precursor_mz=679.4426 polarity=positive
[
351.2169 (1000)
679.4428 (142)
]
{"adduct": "[2M+Na]+", "formula": "C19H28N4O", "rdbe": "8", "instrument": "Bruker timsTOF Pro 2", "collision_energy": "20 eV", "ccs": "260.8"}
